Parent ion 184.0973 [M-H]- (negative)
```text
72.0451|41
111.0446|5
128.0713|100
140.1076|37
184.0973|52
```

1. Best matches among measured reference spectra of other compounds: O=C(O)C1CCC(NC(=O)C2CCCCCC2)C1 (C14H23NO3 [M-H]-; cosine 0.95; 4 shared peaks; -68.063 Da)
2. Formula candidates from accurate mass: C9H15NO3 (-3.3 ppm)
3. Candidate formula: C9H15NO3
4. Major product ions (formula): 140.1076 C8H14NO-, 128.0713 C6H10NO2-, 111.0446 C6H7O2-, 72.0451 C3H6NO-
5. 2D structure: CCC(=O)NC1CCC(C(=O)O)C1
6. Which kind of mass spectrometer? Orbitrap ID-X
7. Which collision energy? NCE 30%
